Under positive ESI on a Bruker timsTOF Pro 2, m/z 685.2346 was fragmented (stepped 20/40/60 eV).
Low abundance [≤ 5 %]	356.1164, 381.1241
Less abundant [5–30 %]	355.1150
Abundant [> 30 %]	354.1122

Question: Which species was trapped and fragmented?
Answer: [2M+Na]+
Question: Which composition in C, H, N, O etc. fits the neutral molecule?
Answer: C18H18FNO4
Question: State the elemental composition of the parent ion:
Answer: C36H36F2N2NaO8+
